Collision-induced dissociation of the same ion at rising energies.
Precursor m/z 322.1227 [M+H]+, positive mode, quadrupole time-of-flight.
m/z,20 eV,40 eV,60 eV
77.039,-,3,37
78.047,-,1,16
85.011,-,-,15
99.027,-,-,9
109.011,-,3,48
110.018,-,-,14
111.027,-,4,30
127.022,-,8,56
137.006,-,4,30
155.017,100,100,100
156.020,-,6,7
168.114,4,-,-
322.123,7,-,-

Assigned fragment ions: 155.017 C7H7O2S+; 137.006 C7H5OS+; 127.022 C6H7OS+; 111.027 C6H7S+; 109.011 C6H5S+; 85.011 C4H5S+; 78.047 C6H6+; 77.039 C6H5+
What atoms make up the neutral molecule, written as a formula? C15H19N3O3S
Suggested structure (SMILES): Cc1noc(C2CCCN(Cc3cc(C(=O)O)sc3C)C2)n1
